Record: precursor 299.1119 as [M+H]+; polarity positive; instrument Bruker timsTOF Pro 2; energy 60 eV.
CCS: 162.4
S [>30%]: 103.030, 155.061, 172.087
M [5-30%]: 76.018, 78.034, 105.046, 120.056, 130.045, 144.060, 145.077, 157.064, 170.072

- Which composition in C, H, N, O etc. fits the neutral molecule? C13H13F3N4O
- Give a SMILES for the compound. N#Cc1cccnc1N1CCCC1C(=O)NCC(F)(F)F
